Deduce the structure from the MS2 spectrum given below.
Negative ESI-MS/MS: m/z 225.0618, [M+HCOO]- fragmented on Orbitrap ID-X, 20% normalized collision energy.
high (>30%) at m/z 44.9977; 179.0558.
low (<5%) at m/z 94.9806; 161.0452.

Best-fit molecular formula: C6H12O6
Compound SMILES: OC1C(O)C(O)C(O)C(O)C1O
What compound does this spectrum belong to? inositol
Which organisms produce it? Glycine max, Pisum sativum and 20 more
